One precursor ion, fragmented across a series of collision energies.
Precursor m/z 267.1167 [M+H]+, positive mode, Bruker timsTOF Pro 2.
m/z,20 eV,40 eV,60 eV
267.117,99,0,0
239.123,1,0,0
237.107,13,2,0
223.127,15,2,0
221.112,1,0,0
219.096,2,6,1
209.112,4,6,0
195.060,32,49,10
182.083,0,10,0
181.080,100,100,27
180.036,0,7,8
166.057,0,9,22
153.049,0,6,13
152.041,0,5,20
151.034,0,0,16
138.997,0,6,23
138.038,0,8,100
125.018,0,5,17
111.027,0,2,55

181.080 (C9H13N2S+) is most intense at low collision energy but is overtaken by 138.038 (C7H8NS+) at high collision energy.
Peak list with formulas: 237.107 C12H17N2OS+, 223.127 C12H19N2S+, 195.060 C9H11N2OS+, 181.080 C9H13N2S+, 166.057 C8H10N2S+, 153.049 C7H9N2S+, 152.041 C7H8N2S+, 151.034 C7H7N2S+
Elemental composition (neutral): C13H18N2O2S
Suggested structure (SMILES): CC1(C(=O)Nc2nc3c(s2)CCC3(C)C)COC1
